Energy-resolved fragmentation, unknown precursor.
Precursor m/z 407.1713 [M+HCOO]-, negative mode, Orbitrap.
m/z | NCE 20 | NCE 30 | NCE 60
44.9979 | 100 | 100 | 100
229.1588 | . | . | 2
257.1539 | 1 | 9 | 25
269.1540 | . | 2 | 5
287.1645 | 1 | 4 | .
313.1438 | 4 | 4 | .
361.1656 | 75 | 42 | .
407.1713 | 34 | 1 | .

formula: C20H26O6
name: Nodosin
smiles: C=C1C(=O)C23CC1CC(O)C2C12COC(O)C1C(C)(C)CCC2OC3=O
main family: Lamiaceae
